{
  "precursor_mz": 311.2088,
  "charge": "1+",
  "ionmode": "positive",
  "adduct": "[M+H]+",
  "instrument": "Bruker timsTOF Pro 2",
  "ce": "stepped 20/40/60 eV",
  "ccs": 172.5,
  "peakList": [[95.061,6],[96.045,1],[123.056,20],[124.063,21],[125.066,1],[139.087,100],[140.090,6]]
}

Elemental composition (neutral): C15H26N4O3. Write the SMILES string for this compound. CNC(=O)CC1(O)CCCN(Cc2c(C)nn(C)c2OC)C1.
